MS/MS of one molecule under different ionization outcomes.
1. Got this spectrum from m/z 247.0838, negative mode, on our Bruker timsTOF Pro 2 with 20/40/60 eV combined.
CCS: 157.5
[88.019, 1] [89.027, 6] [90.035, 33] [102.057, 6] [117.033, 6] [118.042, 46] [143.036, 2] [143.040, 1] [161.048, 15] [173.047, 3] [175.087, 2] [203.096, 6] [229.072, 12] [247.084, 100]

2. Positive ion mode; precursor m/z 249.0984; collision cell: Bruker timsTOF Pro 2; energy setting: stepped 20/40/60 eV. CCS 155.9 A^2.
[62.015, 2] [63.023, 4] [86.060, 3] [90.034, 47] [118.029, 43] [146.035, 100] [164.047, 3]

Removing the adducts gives 248.0911 from 247.0838 as [M-H]-; 248.0911 from 249.0984 as [M+H]+.
Question: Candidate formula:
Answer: C11H12N4O3
Question: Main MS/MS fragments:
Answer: from the [M-H]- precursor, 229.072 C11H9N4O2-; 203.096 C10H11N4O-; 161.048 C7H5N4O-; 118.042 C6H4N3-; 102.057 C4H8NO2-
Question: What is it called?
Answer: 4-[(1H-1,2,3-benzotriazol-5-yl)formamido]butanoic acid
Question: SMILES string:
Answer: O=C(O)CCCNC(=O)c1ccc2[nH]nnc2c1
